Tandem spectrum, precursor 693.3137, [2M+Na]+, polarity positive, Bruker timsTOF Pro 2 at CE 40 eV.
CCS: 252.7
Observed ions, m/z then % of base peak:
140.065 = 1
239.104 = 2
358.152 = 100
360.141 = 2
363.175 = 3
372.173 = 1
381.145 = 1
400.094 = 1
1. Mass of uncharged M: 335.1634
2. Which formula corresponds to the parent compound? C20H21N3O2
3. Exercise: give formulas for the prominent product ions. 358.152 C20H21N3NaO2+
